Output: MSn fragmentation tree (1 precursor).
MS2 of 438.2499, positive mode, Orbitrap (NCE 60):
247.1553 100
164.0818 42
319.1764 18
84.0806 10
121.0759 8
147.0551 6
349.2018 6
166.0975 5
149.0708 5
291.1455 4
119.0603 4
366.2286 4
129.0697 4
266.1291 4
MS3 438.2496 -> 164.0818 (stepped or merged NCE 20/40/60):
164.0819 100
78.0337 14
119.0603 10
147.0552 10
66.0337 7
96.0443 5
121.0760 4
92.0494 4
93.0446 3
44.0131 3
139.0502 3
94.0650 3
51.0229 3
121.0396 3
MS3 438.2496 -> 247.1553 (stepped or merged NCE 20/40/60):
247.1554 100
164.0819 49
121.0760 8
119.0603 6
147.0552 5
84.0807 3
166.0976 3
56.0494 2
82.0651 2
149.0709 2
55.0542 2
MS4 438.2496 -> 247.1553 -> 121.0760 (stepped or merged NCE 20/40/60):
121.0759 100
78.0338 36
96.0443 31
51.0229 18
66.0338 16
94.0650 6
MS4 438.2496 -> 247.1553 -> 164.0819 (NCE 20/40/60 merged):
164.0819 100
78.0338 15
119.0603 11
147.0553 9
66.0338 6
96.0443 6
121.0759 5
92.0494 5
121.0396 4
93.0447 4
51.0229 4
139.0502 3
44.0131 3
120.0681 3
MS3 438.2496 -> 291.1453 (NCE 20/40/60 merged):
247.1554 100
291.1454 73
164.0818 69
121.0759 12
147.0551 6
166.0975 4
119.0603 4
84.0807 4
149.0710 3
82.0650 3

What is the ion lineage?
C24H32N5O3+ -(C16H22N2O2)-> C8H10N3O+
C24H32N5O3+ -(C11H13NO2)-> C13H19N4O+ -(C6H10N2O)-> C7H9N2+
C24H32N5O3+ -(C11H13NO2)-> C13H19N4O+ -(C5H9N)-> C8H10N3O+
C24H32N5O3+ -(C10H13N)-> C14H19N4O3+
{"adduct": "[M+H]+", "formula": "C24H31N5O3", "smiles": "CCOC(=O)N1CCC(NC(=O)c2ccnc(N3CCNC(c4ccccc4)C3)c2)CC1", "name": "ETHYL 4-[2-(3-PHENYLPIPERAZIN-1-YL)PYRIDINE-4-AMIDO]PIPERIDINE-1-CARBOXYLATE"}
